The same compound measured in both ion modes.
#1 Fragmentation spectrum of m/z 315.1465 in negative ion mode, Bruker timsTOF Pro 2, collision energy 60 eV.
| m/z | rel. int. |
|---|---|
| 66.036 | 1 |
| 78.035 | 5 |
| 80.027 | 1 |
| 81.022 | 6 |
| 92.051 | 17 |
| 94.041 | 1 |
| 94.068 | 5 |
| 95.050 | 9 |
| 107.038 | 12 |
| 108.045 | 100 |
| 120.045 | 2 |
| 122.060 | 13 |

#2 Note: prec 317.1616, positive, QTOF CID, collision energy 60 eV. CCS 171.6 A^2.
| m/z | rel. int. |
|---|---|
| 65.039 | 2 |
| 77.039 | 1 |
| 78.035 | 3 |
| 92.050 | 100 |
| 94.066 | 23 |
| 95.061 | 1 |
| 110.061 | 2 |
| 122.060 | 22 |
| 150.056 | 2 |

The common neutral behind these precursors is 316.1538 from 315.1465 as [M-H]-, 316.1543 from 317.1616 as [M+H]+.
1. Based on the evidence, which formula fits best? C16H20N4O3
2. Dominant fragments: from the [M+H]+ precursor, 122.060 C7H8NO+, 94.066 C6H8N+, 92.050 C6H6N+
3. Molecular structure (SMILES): Cc1cccn(CC(=O)NC2CCOC2c2ccnn2C)c1=O
